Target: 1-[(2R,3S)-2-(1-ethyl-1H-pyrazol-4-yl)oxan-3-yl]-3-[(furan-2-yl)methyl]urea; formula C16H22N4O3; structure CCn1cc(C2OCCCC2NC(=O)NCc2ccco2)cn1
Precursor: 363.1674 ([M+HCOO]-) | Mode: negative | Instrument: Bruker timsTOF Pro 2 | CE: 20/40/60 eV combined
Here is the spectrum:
mz                        Relative intensity (%)
78.032                    3
96.045                    31
146.059                   3
146.063                   2
317.151                   14
317.161                   100
